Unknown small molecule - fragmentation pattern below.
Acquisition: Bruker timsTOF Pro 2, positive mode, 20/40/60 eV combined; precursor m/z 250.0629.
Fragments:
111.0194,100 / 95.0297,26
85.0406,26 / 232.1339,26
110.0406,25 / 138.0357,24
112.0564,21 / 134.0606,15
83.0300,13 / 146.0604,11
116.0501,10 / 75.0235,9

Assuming [M+H]+, what neutral mass results? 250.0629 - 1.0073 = 249.0556 Da.
Mass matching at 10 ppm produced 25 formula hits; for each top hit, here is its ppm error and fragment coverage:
C8H9F2N3O4 -2.0 ppm, 88%
C11H8FN3O3 +2.6 ppm, 92%
C9H13FNO4P -4.0 ppm, 76%
C6H9ClFN7O +6.1 ppm, 92%
C11H11N3O2S -6.3 ppm, 87%
Result: C11H8FN3O3 (+2.6 ppm, RDBE 9). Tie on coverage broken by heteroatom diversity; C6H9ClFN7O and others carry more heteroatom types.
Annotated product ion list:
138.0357 C7H5FNO+, loss of C4H4N2O2
112.0564 C6H7FN+, loss of C5H2N2O3
111.0194 C4H3N2O2+, loss of C7H6FNO
110.0406 C6H5FN+, loss of C5H4N2O3
95.0297 C6H4F+, loss of C5H5N3O3
85.0406 C3H5N2O+, loss of C8H4FNO2
75.0235 C6H3+, loss of C5H6FN3O3
Substructures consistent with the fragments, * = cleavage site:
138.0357 *C(=O)Nc1cccc(F)c1
112.0564 *Nc1cccc(F)c1
111.0194 *C(=O)Nc1ccon1
110.0406 *Nc1cccc(F)c1
Taken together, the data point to O=C(Nc1cccc(F)c1)C(=O)Nc1ccon1 (C11H8FN3O3).
